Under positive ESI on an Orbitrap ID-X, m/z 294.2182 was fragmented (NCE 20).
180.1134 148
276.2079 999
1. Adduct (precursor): [M+H]+
2. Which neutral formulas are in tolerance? C13H28FN3O3 (-1.9 ppm), C16H27N3O2 (+2.0 ppm), C14H32NO3P (-3.6 ppm), C15H32ClNO2 (-4.2 ppm), C11H28ClN7 (+5.0 ppm); 6 CHNOPSFCl formulas within 5 ppm
3. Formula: C16H27N3O2
4. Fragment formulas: 276.2079 C16H26N3O+, 180.1134 C9H14N3O+
5. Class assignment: Carboxylic acids and derivatives / Amino acids, peptides, and analogues
6. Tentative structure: CC1CCC(n2cnc(CC(CCCN)C(=O)O)c2)CC1
